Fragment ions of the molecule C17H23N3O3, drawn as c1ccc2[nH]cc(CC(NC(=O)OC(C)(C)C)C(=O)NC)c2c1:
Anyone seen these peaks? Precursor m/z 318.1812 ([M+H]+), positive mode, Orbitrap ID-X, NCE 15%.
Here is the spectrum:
201.102; 35 C12H13N2O+ | 218.128; 100 C12H16N3O+ | 262.118; 5 C13H16N3O3+
